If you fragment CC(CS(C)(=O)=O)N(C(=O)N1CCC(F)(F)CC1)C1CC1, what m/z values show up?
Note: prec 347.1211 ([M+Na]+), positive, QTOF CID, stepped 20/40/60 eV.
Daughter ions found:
abundant (>30%) at m/z 347.121 [C13H22F2N2NaO3S+], 245.147 [C12H19F2N2O+].
less abundant (5-30%) at m/z 189.085, 148.057.
low abundance (<5%) at m/z 203.100, 128.051 [C6H7FNO+], 85.046 [C5H6F+], 153.103 [C8H13N2O+], 327.117 [C13H21FN2NaO3S+].
